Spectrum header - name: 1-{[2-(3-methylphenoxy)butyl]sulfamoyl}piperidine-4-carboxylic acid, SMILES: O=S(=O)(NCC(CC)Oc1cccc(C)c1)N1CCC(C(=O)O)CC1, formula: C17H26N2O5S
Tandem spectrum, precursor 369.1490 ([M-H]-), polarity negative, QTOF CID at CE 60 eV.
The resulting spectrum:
High at m/z 107.049 [C7H7O-]; 128.071 [C6H10NO2-].
Mid at m/z 92.025 [C6H4O-].
Low at m/z 106.042 [C7H6O-].
CCS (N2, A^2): 195.2
